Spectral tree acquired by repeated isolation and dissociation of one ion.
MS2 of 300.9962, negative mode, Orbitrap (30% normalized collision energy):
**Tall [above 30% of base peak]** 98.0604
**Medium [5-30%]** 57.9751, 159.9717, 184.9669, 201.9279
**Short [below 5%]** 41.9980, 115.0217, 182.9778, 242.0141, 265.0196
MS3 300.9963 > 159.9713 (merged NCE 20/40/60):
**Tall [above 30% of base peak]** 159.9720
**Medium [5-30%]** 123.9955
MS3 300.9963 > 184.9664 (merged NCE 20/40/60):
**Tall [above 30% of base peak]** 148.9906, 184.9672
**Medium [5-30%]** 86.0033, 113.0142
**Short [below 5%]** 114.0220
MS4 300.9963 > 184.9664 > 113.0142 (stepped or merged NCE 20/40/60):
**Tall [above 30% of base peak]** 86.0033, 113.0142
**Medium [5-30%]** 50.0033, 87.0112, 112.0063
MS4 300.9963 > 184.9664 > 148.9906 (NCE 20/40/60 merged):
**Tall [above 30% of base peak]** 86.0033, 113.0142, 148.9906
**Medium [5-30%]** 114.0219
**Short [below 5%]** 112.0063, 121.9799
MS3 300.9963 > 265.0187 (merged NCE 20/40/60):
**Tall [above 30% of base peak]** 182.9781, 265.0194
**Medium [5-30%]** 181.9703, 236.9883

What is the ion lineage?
C12H11Cl2N2OS- -(ClH)-> C12H10ClN2OS-
Ionization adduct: [M-H]-. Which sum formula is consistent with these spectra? C12H12Cl2N2OS. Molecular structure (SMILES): O=C(NC(=S)Nc1ccc(Cl)cc1Cl)C1CCC1.
